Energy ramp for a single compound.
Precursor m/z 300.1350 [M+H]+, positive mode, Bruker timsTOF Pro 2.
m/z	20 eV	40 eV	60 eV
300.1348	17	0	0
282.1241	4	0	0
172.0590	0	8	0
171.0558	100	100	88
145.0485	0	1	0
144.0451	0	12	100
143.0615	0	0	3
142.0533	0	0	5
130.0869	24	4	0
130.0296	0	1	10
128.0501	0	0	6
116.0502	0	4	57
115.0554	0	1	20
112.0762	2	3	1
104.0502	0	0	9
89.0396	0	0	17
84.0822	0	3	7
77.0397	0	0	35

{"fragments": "171.0558 C10H7N2O+, 130.0869 C6H12NO2+, 77.0397 C6H5+", "formula": "C16H17N3O3", "smiles": "O=C(O)C1CCCN(C(=O)c2c[nH]nc2-c2ccccc2)C1"}
